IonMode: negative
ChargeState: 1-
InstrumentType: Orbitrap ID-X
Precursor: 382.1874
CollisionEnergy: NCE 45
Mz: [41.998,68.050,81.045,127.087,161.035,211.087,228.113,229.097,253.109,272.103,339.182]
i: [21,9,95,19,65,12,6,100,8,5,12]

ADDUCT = [M-H]-
NEUTRAL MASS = 383.1957
PRECURSOR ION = C20H24N5O3-
FRAGMENTS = 229.097 C13H13N2O2-, 161.035 C8H5N2O2-, 127.087 C6H11N2O-, 81.045 C4H5N2-, 41.998 CNO-
DIAGNOSTIC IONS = 41.998 = cyanate
FORMULA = C20H25N5O3
RDBE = 11
GROUPS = amide, benzene ring, piperidine, pyrazole
SMILES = CCn1nc(C)cc1C(=O)Nc1ccccc1C(=O)N1CCC(C(N)=O)CC1
